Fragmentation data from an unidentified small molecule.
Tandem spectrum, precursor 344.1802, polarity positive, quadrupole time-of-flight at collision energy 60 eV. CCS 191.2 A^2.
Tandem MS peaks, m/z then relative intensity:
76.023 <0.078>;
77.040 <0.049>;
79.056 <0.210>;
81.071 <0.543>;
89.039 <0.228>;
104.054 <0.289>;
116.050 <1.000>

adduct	[M+H]+
neutral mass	343.1718
precursor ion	C19H26N3OS+
fragments	116.050 C8H6N+, 104.054 C4H10NS+, 81.071 C6H9+
diagnostic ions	77.040 = phenyl
formula	C19H25N3OS
rdbe	9
groups	amide, secondary amine, nitrile, thioether, benzene ring
smiles	N#Cc1ccc(CNC2CCC(C(=O)N3CCSCC3)CC2)cc1
